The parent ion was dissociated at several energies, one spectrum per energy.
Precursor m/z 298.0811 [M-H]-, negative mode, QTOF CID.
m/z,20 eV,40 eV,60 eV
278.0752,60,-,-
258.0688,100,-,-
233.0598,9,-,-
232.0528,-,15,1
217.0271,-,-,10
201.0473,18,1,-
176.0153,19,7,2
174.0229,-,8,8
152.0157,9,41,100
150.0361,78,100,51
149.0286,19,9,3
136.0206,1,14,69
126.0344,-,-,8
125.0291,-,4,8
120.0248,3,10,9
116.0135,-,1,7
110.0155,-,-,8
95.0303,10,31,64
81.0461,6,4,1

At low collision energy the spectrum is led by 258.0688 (C13H9FN3O2-); at high energy, 152.0157 (C7H3FNO2-) takes over.
Which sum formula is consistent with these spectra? C13H12F3N3O2. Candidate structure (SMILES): Cn1cc(C(=O)Nc2ccc(F)cc2OCC(F)F)cn1.
